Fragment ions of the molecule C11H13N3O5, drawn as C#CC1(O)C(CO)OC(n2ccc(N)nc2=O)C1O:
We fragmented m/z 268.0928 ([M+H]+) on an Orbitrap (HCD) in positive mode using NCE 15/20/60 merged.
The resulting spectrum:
69.0444[32] [C3H5N2+]
95.0237[88] [C4H3N2O+]
112.0502[999] [C4H6N3O+]
